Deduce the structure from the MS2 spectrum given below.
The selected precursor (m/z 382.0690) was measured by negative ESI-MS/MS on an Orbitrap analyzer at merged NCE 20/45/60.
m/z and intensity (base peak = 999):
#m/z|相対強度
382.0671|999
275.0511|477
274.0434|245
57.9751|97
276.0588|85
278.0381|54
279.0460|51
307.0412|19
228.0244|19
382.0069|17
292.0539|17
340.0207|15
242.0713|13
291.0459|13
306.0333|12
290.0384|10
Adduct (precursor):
[M-H]-
Formula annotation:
C19H17N3O2S2
Deduced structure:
CC(C)S(=O)(=O)c1ccc2nccc(Nc3ccc4scnc4c3)c2c1
